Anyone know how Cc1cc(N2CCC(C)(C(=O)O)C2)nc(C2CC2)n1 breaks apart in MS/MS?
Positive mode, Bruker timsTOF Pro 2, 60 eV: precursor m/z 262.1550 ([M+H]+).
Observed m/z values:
- INTENSE (30-100%): 133.077 [C8H9N2+], 162.104 [C9H12N3+], 216.151 [C13H18N3+]
- MODERATE (5-30%): 82.066 [C5H8N+], 84.081 [C5H10N+], 92.050 [C6H6N+], 93.058 [C6H7N+], 95.061 [C5H7N2+], 106.066, 108.082, 135.093 [C8H11N2+], 148.088 [C8H10N3+], 174.104 [C10H12N3+], 200.119 [C12H14N3+], 202.135 [C12H16N3+], 246.125 [C13H16N3O2+]
CCS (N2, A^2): 163.2
